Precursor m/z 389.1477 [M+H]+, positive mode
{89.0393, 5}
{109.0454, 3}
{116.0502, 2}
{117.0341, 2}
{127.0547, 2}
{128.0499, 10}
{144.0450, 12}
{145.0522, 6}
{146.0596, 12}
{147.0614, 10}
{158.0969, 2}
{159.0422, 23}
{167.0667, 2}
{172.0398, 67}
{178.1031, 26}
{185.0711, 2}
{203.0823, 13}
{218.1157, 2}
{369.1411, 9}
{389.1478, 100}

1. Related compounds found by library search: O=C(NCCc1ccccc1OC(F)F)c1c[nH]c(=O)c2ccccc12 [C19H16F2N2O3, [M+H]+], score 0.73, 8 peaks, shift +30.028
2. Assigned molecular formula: C21H19F3N2O2
3. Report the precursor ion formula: C21H20F3N2O2+
4. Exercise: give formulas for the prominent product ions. 369.1411 C21H19F2N2O2+, 203.0823 C11H11N2O2+, 178.1031 C11H13FN+, 172.0398 C10H6NO2+, 159.0422 C8H6F3+, 146.0596 C9H8NO+, 145.0522 C9H7NO+, 128.0499 C9H6N+
5. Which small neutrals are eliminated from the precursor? FH (hydrogen fluoride) to 369.1411
6. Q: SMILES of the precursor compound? CC(Cc1ccccc1C(F)(F)F)N(C)C(=O)c1c[nH]c(=O)c2ccccc12
7. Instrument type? Bruker timsTOF Pro 2
8. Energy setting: stepped 20/40/60 eV
9. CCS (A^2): 180.0
